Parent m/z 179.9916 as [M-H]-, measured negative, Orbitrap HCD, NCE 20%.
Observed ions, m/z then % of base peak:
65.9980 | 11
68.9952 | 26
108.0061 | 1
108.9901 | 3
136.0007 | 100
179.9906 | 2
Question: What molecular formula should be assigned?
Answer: C5H2F3NO3
Question: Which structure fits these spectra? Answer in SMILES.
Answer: O=C(O)c1coc(C(F)(F)F)n1
